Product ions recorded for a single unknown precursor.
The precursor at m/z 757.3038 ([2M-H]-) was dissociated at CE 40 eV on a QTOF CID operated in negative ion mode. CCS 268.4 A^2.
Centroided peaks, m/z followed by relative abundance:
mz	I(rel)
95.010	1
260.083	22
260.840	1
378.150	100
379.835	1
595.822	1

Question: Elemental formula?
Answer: C18H25N3O4S
Question: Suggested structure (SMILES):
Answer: CCOc1ccc2cc(C(=O)N3CCC(CNS(C)(=O)=O)CC3)[nH]c2c1
